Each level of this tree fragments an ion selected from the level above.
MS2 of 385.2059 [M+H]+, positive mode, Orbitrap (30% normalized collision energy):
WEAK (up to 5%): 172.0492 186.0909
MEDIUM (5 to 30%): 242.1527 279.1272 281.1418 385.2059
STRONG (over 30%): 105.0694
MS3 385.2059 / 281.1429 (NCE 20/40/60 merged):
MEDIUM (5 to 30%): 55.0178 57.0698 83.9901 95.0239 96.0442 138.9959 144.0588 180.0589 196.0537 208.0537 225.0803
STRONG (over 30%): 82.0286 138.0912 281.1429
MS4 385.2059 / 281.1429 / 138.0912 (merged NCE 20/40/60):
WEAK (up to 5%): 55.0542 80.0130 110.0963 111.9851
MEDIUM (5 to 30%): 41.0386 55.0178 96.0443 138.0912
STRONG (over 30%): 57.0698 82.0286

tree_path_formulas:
C21H29N4OS+, minus C8H8 gives C13H21N4OS+
Candidate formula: C21H28N4OS. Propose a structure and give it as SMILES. CC(C)CN(Cc1ccc(C)cc1)Cc1cc(=O)n2nc(C(C)C)sc2n1.
